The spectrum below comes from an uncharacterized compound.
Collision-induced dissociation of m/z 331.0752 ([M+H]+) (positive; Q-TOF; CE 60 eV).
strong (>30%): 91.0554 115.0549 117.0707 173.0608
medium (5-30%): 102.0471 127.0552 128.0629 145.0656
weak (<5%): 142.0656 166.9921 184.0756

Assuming [M+H]+, what neutral mass results? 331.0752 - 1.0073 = 330.0679 Da.
Elemental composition C16H14N2O4S (+1.5 ppm, RDBE 11), picked from 90 formulas within 10 ppm.
Fragment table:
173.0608 C11H9O2+, loss of C5H6N2O2S
166.9921 C6H3N2O2S+, loss of C10H12O2
145.0656 C10H9O+, loss of C6H6N2O3S
128.0629 C10H8+, loss of C6H7N2O4S
127.0552 C10H7+, loss of C6H8N2O4S
117.0707 C9H9+, loss of C7H6N2O4S
115.0549 C9H7+, loss of C7H8N2O4S
102.0471 C8H6+, loss of C8H9N2O4S
Putative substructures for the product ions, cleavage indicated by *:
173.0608 *C(=O)c1oc2c(C)cccc2c1C
166.9921 *C(=O)NCc1nc(C(*)=O)cs1
145.0656 *c1oc2c(C)cccc2c1C
Assigned: 2-{[(3,7-dimethyl-1-benzofuran-2-yl)formamido]methyl}-1,3-thiazole-4-carboxylic acid / C16H14N2O4S / Cc1c(C(=O)NCc2nc(C(=O)O)cs2)oc2c(C)cccc12
